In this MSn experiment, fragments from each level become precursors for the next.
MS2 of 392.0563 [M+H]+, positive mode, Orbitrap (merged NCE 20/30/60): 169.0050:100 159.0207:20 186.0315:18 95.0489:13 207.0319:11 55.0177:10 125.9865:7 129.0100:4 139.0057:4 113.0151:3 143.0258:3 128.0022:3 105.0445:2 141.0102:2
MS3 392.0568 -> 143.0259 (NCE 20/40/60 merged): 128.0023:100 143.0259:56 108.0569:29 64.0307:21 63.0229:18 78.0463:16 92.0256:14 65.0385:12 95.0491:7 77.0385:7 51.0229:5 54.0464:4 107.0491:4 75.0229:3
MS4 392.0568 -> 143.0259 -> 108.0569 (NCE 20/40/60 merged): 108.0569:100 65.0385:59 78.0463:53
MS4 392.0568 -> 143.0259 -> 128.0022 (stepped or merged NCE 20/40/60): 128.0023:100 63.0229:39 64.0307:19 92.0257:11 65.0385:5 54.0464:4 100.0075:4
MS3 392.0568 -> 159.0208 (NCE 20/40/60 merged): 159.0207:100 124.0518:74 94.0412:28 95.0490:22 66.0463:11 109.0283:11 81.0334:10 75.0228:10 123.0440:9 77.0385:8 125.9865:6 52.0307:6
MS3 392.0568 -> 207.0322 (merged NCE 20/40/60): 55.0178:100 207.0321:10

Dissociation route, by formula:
C18H16Cl2N3O3+ -(C11H8ClN3O2)-> C7H8ClO+ -(Cl)-> C7H8O+
C18H16Cl2N3O3+ -(C11H8ClN3O2)-> C7H8ClO+ -(CH3)-> C6H5ClO+
C18H16Cl2N3O3+ -(C8H8ClNO2)-> C10H8ClN2O+
1. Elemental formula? C18H15Cl2N3O3
2. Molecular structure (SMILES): COc1cc(C(=O)NCCc2nc(-c3cccc(Cl)c3)no2)ccc1Cl
3. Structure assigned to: 4-chloro-N-{2-[3-(3-chlorophenyl)-1,2,4-oxadiazol-5-yl]ethyl}-3-methoxybenzamide
